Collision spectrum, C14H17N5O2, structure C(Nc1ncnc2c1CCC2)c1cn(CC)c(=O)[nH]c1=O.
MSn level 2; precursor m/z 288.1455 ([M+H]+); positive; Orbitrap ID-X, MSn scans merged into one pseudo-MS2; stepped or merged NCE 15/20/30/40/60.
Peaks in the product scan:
strong (>30%): 136.087 [C7H10N3+] 288.145 [C14H18N5O2+]
medium (5-30%): 55.018 65.039 82.065 109.076 [C6H9N2+] 110.060 153.066 [C7H9N2O2+]
